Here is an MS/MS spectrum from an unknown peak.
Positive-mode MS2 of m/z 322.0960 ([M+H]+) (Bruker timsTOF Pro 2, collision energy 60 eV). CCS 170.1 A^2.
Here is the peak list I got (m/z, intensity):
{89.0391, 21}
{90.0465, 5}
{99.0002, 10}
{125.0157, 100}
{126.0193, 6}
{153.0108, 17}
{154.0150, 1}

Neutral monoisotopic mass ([M+H]+): 322.0960 - 1.0073 = 321.0887 Da
Taking C15H16ClN3O3 from the 68 candidates at 10 ppm (+2.2 ppm error, RDBE 9).
Main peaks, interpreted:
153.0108 C8H6ClO+, loss of C7H11N3O2
125.0157 C7H6Cl+, loss of C8H11N3O3; chlorobenzyl
90.0465 C7H6+, loss of C8H11ClN3O3
89.0391 C7H5+, loss of C8H12ClN3O3
Compound: 3-chloro-2-methyl-N-[(3S,4S)-4-(1H-pyrazol-4-yloxy)oxolan-3-yl]benzamide. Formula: C15H16ClN3O3. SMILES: Cc1c(Cl)cccc1C(=O)NC1COCC1Oc1cn[nH]c1.
WARNING: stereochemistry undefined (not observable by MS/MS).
